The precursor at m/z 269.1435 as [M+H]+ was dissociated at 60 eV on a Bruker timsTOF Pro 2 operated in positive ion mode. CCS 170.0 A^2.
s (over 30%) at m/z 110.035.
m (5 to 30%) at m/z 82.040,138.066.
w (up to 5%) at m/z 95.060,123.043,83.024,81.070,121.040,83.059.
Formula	C12H20N4OS
Smiles	CCn1cc(NC(=O)N2CC(C)SC(C)C2)cn1
